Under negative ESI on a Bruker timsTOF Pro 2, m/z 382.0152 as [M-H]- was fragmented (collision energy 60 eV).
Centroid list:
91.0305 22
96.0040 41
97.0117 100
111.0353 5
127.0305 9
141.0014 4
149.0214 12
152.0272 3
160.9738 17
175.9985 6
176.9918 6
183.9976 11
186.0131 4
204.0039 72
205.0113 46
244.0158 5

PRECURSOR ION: C12H11F3N3O4S2-
FORMULA: C12H12F3N3O4S2
RDBE: 7
SMILES: CCn1ncc(NS(=O)(=O)c2cc(C(=O)O)sc2C)c1C(F)(F)F
